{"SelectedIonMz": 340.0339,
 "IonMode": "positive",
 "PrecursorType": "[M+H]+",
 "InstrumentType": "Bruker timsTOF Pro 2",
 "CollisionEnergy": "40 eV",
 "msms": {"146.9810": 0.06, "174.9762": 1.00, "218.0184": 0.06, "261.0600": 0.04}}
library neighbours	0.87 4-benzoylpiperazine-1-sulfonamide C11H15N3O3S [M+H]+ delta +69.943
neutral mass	339.0256
formula	C11H12ClF2N3O3S
smiles	NS(=O)(=O)N1CCN(C(=O)c2cc(F)c(Cl)cc2F)CC1
name	4-(4-chloro-2,5-difluorobenzoyl)piperazine-1-sulfonamide
